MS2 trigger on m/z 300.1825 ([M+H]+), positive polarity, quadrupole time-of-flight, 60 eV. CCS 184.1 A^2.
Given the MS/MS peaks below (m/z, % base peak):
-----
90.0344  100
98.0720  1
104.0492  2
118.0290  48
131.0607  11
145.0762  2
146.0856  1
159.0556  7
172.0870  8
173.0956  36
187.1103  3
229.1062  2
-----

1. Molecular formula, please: C16H21N5O
2. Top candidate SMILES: Cc1nc(C)n(-c2ccc(C(=O)N3CCCNCC3)cc2)n1
